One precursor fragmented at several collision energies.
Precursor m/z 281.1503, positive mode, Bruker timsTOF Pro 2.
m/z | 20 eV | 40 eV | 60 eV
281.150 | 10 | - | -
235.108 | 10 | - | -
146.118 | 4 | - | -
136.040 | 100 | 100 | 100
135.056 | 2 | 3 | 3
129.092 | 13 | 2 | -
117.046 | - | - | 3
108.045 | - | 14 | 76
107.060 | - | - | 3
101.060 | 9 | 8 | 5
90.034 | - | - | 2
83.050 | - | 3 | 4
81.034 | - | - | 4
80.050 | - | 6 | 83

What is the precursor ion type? [M+H]+. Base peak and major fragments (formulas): 136.040 C7H6NO2+, 129.092 C7H13O2+, 108.045 C6H6NO+, 80.050 C5H6N+. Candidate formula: C14H20N2O4. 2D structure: CCOC(=O)CCC(C)NC(=O)c1ccc(C)[nH]c1=O.
